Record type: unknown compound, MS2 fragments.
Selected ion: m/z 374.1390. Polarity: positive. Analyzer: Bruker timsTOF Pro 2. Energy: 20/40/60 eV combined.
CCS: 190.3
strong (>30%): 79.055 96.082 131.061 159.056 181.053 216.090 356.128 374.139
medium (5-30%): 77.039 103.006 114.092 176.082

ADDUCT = [M+H]+
NEUTRAL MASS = 373.1306
NEUTRAL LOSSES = H2O (water) to 356.128
DIAGNOSTIC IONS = 77.039 = phenyl
FORMULA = C18H20ClN5O2
RDBE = 11
SMILES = O=C(Cc1n[nH]c2ccccc12)NC1CC(Cn2cc(Cl)cn2)CC1O
